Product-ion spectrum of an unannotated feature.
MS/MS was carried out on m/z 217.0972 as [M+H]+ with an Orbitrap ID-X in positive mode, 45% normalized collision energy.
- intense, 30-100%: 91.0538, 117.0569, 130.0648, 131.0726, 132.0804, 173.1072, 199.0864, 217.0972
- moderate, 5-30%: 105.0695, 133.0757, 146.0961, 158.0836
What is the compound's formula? C12H12N2O2
Give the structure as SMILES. Cc1c(C(=O)O)cnn1-c1ccc(C)cc1
